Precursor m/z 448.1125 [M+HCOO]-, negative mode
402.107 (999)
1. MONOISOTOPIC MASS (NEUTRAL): 403.1144
2. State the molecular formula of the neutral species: C20H16F3N3O3
3. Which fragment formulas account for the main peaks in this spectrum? 402.107 C20H15F3N3O3-
4. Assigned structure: O=C1NCCN(C(=O)c2ccc3cc[nH]c3c2)C1c1ccc(OC(F)(F)F)cc1
5. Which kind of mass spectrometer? Orbitrap ID-X
6. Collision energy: NCE 20
